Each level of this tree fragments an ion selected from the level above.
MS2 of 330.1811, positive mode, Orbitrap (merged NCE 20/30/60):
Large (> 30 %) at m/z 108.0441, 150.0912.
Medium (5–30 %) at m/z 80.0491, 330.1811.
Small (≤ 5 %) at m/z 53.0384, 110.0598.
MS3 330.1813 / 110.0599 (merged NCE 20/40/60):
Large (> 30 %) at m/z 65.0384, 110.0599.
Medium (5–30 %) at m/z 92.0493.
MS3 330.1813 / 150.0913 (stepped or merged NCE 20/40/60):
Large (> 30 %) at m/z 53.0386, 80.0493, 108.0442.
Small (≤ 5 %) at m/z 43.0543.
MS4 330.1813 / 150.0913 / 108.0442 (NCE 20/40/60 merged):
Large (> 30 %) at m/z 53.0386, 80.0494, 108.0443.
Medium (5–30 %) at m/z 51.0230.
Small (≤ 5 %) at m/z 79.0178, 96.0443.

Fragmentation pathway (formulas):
C18H24N3O3+, minus C12H16N2O2 gives C6H8NO+
C18H24N3O3+, minus C9H12N2O2 gives C9H12NO+, minus C3H6 gives C6H6NO+
{"adduct": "[M+H]+", "formula": "C18H23N3O3", "name": "N-{1-[(6-PROPOXYPYRIDIN-3-YL)METHYL]PYRROLIDIN-3-YL}FURAN-3-CARBOXAMIDE", "smiles": "CCCOc1ccc(CN2CCC(NC(=O)c3ccoc3)C2)cn1"}
